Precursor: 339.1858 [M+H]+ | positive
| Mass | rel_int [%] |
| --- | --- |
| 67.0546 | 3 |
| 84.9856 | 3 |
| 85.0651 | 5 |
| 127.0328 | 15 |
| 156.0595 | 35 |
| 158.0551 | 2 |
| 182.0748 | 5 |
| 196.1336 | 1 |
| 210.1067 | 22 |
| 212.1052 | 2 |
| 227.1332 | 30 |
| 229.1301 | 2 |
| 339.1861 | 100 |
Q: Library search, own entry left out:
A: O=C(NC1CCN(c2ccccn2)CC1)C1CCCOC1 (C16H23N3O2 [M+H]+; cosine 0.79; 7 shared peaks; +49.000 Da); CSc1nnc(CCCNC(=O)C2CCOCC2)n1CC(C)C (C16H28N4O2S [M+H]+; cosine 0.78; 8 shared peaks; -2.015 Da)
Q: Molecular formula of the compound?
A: C16H26N4O2S
Q: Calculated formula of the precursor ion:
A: C16H27N4O2S+
Q: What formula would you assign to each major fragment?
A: 227.1332 C10H19N4S+, 210.1067 C10H16N3S+, 156.0595 C6H10N3S+
Q: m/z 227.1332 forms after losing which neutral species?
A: C6H8O2
Q: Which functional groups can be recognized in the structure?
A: amide, piperidine
Q: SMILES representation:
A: CC(C)c1nnc(N2CCC(NC(=O)C3CCOCC3)CC2)s1
Q: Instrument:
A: Bruker timsTOF Pro 2
Q: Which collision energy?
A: stepped 20/40/60 eV
Q: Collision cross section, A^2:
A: 185.8
